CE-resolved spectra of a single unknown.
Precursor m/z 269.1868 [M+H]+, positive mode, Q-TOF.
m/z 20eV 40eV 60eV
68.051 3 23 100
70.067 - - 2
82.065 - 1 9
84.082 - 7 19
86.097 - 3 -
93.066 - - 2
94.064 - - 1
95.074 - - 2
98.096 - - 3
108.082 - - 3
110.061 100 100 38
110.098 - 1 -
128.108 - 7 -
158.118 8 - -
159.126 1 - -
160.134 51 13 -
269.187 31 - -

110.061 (C6H8NO+) is most intense at low collision energy but is overtaken by 68.051 (C4H6N+) at high collision energy.
Write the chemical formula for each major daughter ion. 160.134 C8H18NO2+, 110.061 C6H8NO+, 84.082 C5H10N+, 68.051 C4H6N+. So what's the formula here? C14H24N2O3. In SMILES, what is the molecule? COCC1CN(Cc2c(C)noc2C)CC(C)(C)O1. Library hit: 4-[(3,5-dimethyl-1,2-oxazol-4-yl)methyl]-6-(methoxymethyl)-2,2-dimethylmorpholine.
